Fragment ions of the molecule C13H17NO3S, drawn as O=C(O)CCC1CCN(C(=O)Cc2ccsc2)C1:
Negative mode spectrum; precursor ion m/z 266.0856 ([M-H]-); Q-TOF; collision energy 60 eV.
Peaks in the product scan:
S, > 30 %:
94.996 [C5H3S-] 122.990 [C6H3OS-]
M, 5–30 %:
142.086 [C7H12NO2-] 93.988 68.980
W, ≤ 5 %:
96.005 [C5H4S-] 138.039 [C7H8NS-]
Collision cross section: 162.4
